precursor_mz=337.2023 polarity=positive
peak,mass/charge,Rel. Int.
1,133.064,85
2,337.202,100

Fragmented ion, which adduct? [M+H]+. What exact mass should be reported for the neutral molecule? 336.1950. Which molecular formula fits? C20H24N4O. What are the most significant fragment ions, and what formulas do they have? 133.064 C9H9O+. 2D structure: Cc1ccc(C(=O)N2CCN(c3ccc(C4CC4)nn3)CC2)c(C)c1. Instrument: Orbitrap ID-X. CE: 20% (normalized).
